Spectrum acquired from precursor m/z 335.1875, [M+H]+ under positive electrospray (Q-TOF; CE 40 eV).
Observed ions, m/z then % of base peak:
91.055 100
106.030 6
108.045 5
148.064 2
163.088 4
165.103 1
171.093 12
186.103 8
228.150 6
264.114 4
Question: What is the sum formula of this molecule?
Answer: C20H22N4O
Question: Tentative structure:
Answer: c1nn(Cc2ccccc2)cc1CN(C(=O)c1cccnc1)C(C)C
